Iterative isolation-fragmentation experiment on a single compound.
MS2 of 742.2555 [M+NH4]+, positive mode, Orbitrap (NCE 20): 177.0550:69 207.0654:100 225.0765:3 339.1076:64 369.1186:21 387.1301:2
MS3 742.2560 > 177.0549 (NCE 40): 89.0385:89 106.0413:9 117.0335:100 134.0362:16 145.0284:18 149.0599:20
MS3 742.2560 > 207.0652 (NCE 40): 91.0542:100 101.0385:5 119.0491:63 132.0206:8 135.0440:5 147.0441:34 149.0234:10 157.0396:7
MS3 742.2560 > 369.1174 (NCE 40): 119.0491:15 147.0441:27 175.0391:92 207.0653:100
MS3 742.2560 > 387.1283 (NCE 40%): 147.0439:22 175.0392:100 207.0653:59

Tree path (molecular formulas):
C33H44NO18+ -(C23H35NO15)-> C10H9O3+
C33H44NO18+ -(C22H33NO14)-> C11H11O4+
C33H44NO18+ -(C16H23NO9)-> C17H21O9+
C33H44NO18+ -(C16H21NO8)-> C17H23O10+
What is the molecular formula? C33H40O18. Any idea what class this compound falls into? Cinnamic acids and derivatives / Hydroxycinnamic acids and derivatives. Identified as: 1-Sinapoyl-2-feruloylgentiobiose. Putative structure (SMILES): COc1cc(C=CC(=O)OC2C(OC(=O)C=Cc3cc(OC)c(O)c(OC)c3)OC(COC3OC(CO)C(O)C(O)C3O)C(O)C2O)ccc1O. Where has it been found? Brassica oleracea.
